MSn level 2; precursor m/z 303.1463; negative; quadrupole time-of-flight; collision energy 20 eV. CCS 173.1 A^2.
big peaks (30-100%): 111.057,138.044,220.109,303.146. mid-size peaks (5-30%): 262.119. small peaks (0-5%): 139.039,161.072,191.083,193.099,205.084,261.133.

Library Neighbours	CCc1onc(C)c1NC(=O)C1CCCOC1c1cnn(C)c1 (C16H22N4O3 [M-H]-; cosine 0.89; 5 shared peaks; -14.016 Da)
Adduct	[M-H]-
Neutral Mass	304.1535
Formula	C15H20N4O3
Fragments	262.119 C13H16N3O3-, 161.072 C9H9N2O-, 138.044 C6H6N2O2-, 111.057 C5H7N2O-
Neutral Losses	C2H3N (acetonitrile) to 262.119
Groups	amide; pyrazole
Smiles	Cc1noc(C)c1NC(=O)C1CCCOC1c1cnn(C)c1
